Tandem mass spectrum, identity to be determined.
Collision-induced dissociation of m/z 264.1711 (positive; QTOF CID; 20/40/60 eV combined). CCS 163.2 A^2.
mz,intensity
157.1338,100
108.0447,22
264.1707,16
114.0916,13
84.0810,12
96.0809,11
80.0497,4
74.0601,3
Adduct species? [M+H]+. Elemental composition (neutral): C14H21N3O2. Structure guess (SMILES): CN1CCC2OCCN(C(=O)c3[nH]ccc3C)C2C1. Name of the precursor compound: 3-methyl-2-{6-methyl-octahydro-2H-pyrido[4,3-b][1,4]oxazine-4-carbonyl}-1H-pyrrole.
